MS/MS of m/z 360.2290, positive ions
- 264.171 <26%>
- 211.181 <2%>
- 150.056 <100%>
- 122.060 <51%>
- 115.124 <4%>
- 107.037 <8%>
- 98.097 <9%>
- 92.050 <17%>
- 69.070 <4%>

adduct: [M+H]+
neutral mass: 359.2209
candidate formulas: C13H29N9OS (+0.4 ppm), C20H29N3O3 (+2.3 ppm), C16H33F3NO2P (+4.5 ppm), C17H33N3O3S (-7.1 ppm), C17H30F5NO (-8.4 ppm); 28 CHNOPSFCl formulas within 10 ppm
formula: C20H29N3O3
rdbe: 8
groups: amide; methoxy; pyridine; pyrrolidine
smiles: COc1cncc(C(=O)N2CC(NC(=O)C3CC(C)C3)C(C)(C)C2)c1C
instrument: Bruker timsTOF Pro 2
collision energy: 40 eV
ccs: 194.7
